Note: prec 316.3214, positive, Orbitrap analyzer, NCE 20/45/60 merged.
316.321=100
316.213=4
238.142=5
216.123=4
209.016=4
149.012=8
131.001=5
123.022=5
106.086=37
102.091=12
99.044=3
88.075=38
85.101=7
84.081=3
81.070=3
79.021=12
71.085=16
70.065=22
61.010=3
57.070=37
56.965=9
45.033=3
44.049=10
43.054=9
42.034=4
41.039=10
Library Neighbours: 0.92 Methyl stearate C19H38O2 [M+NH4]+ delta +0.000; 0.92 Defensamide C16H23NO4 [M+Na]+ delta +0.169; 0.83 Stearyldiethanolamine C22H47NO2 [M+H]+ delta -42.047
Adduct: [M+NH4]+
Formula: C19H38O2
Smiles: CCCCCCCCCCCCCCCCCCC(=O)O
Name: Nonadecanoic acid
